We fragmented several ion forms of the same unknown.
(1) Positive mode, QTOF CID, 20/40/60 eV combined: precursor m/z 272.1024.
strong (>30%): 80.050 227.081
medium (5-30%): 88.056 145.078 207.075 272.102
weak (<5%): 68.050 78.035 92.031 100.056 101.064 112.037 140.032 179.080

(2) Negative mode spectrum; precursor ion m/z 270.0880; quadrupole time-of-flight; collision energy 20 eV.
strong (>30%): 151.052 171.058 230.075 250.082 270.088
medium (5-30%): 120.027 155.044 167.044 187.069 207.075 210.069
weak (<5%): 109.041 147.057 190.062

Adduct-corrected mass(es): 271.0951 from 272.1024 as [M+H]+; 271.0953 from 270.0880 as [M-H]-.
FORMULA	C9H13F4N3O2
FRAGMENTS	from the [M-H]- precursor, 250.082 C9H11F3N3O2-; 230.075 C9H10F2N3O2-; 187.069 C8H9F2N2O-; 171.058 C7H8FN2O2-; 151.052 C7H7N2O2-
SMILES	NC(=O)C1CC(F)CN1CC(=O)NCC(F)(F)F
NAME	(2S,4R)-4-fluoro-1-{[(2,2,2-trifluoroethyl)carbamoyl]methyl}pyrrolidine-2-carboxamide
